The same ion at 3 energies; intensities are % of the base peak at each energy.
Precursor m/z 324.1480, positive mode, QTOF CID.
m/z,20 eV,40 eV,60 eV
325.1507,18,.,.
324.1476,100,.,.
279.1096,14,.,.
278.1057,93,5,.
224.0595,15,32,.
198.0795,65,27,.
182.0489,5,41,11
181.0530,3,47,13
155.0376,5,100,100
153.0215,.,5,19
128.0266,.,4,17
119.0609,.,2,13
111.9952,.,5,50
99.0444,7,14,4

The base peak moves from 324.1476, C16H23ClN3O2+, at the lowest energy to 155.0376, C7H8ClN2+, at the highest.
Question: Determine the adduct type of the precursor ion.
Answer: [M+H]+
Question: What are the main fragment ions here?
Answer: 278.1057 C14H17ClN3O+; 224.0595 C10H11ClN3O+; 198.0795 C9H13ClN3+; 182.0489 C8H9ClN3+; 181.0530 C9H10ClN2+; 155.0376 C7H8ClN2+; 153.0215 C7H6ClN2+; 119.0609 C7H7N2+
Question: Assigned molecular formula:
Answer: C16H22ClN3O2
Question: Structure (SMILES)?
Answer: c1cnc(N2CCN(C(=O)C3CC(OCC)C3)CC2)c(Cl)c1
